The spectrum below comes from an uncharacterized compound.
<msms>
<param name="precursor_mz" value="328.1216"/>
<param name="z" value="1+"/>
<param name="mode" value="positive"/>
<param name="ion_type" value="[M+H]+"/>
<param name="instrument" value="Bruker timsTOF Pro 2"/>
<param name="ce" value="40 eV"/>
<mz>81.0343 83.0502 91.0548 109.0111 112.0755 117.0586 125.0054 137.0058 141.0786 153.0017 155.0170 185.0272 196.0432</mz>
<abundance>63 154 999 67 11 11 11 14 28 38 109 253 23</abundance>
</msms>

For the [M+H]+ case the neutral comes to 328.1216 - 1.0073 = 327.1143 Da.
Exam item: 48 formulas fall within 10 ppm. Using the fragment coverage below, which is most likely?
C15H21NO5S +0.9 ppm, 100%
C16H14FN5O2 +3.6 ppm, 94%
C9H22N5O4PS +4.0 ppm, 98%
C13H15F6N3 -8.2 ppm, 88%
Tie-break: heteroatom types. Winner C15H21NO5S (+0.9 ppm, RDBE 6); runner-up C9H22N5O4PS needs more element kinds.
Diagnostic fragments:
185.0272 C8H9O3S+, loss of C7H13NO2
155.0170 C7H7O2S+, loss of C8H15NO3
153.0017 C7H5O2S+, loss of C8H17NO3
109.0111 C6H5S+, loss of C9H17NO5
91.0548 C7H7+, loss of C8H15NO5S; benzyl/tropylium
83.0502 C5H7O+, loss of C10H15NO4S
81.0343 C5H5O+, loss of C10H17NO4S
Here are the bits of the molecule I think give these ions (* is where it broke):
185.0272 *S(=O)(=O)c1ccccc1COC
155.0170 *Cc1ccccc1S(*)(=O)=O
153.0017 *Cc1ccccc1S(*)(=O)=O
91.0548 *Cc1ccccc1*
Structure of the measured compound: 6-[2-(methoxymethyl)benzenesulfonyl]-2,9-dioxa-6-azaspiro[4.5]decane, C15H21NO5S, COCc1ccccc1S(=O)(=O)N1CCOCC12CCOC2.
